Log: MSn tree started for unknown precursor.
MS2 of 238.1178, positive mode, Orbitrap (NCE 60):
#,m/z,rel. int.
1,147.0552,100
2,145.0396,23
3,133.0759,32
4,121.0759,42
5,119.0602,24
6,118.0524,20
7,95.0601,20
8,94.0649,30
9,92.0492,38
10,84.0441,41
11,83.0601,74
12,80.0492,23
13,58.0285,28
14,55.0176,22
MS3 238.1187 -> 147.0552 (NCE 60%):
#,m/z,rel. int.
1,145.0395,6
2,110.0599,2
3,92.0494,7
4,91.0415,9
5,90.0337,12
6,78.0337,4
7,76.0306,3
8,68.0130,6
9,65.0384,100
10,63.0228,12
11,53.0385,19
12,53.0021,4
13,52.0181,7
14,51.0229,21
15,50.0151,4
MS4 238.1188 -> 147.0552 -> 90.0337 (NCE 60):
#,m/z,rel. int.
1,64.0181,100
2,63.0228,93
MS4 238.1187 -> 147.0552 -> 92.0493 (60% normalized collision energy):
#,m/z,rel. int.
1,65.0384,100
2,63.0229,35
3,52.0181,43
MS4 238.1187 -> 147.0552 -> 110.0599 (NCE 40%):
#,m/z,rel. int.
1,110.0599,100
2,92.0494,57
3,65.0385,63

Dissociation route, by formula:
C11H16N3O3+ -(C3H9NO2)-> C8H7N2O+ -(C2H3NO)-> C6H4N+
C11H16N3O3+ -(C3H9NO2)-> C8H7N2O+ -(C2HNO)-> C6H6N+
Ion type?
[M+H]+
Provide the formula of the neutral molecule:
C11H15N3O3
What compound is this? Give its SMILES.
CN1C(=O)CCC(C(=O)O)C1c1ccnn1C
